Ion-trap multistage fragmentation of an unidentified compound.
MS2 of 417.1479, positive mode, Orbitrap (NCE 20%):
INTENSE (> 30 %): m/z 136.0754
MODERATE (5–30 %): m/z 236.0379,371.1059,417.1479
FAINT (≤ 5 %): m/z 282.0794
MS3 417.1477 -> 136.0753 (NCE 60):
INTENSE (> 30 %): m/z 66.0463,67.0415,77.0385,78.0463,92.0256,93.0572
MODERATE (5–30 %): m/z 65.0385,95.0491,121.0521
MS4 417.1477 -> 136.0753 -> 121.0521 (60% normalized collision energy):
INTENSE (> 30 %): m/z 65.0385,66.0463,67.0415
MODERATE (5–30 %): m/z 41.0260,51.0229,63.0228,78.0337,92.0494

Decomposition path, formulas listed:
C21H25N2O5S+ -(C13H15NO4S)-> C8H10NO+ -(CH3)-> C7H7NO+
Q: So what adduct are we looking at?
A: [M+H]+
Q: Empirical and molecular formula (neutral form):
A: C21H24N2O5S
Q: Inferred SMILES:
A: CCOC(=O)c1cc(CC)sc1NC(=O)C1CC(=O)N(c2ccc(OC)cc2)C1
